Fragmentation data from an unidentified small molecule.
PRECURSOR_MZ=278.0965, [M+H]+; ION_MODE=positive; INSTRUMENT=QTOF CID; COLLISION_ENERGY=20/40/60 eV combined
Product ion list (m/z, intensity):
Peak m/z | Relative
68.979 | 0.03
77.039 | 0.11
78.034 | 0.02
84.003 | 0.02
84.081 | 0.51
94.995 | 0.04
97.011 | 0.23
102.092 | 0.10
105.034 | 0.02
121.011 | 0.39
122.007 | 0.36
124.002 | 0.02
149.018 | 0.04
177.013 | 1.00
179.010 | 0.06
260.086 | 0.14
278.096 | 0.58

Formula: C13H15N3O2S
Groups: amide, alcohol, pyrrolidine, thiophene, pyrazole
Smiles: C1CC(CO)N(C(=O)c2cc(-c3cccs3)n[nH]2)C1
